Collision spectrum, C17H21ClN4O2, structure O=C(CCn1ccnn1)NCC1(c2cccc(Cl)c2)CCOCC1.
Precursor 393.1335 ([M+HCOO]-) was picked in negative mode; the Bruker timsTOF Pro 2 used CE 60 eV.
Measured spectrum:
HIGH [above 30% of base peak]: m/z 195.058 [C11H12ClO-] 68.025 [C2H2N3-] 159.082 [C11H11O-]
Collision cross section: 190.6
